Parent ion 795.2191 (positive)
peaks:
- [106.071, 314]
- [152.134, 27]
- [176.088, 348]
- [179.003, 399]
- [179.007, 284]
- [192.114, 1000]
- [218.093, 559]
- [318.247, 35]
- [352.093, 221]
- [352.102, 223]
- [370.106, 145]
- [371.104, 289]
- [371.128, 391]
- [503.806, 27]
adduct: [2M+H]+
formula: C18H16ClN7O2
groups: amide, urea, benzene ring, aryl chloride
smiles: Cc1c(NC(=O)c2ccc(-n3cnnn3)cc2Cl)cccc1N1CCNC1=O
instrument: Bruker timsTOF Pro 2
collision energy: 60 eV
ccs: 280.7
